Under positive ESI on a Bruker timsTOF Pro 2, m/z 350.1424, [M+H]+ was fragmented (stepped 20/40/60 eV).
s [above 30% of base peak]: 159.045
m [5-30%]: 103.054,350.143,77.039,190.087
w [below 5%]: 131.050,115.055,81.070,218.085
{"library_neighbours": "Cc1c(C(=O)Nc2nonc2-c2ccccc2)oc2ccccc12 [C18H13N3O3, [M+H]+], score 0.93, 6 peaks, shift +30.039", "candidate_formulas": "C18H23NO4S (+1.0 ppm), C9H24ClN5O7 (-3.7 ppm), C13H27ClF2NO3P (-9.7 ppm); 62 CHNOPSFCl formulas within 10 ppm", "formula": "C18H23NO4S", "fragments": "190.087 C11H12NO2+, 159.045 C10H7O2+, 131.050 C9H7O+, 103.054 C8H7+, 77.039 C6H5+", "groups": "amide, sulfone, benzene ring, furan", "smiles": "Cc1c(C(=O)N(C)C2CCCCC2S(C)(=O)=O)oc2ccccc12"}
